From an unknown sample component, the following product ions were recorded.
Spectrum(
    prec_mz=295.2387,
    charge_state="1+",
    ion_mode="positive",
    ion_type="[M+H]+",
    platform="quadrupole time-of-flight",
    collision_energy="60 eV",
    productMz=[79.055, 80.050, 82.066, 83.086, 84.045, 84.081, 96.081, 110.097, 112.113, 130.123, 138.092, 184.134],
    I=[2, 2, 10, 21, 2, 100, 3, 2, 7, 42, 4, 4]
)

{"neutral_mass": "294.2307", "fragments": "184.134 C10H18NO2+, 138.092 C8H12NO+, 130.123 C7H16NO+, 112.113 C7H14N+, 96.081 C6H10N+, 84.081 C5H10N+, 83.086 C6H11+, 82.066 C5H8N+", "formula": "C17H30N2O2", "groups": "amide, tertiary amine, pyrrolidine", "smiles": "CCOCC1CCN(C(=O)C2CN(C3CCCCC3)C2)C1", "name": "1-(1-cyclohexylazetidine-3-carbonyl)-3-(ethoxymethyl)pyrrolidine"}
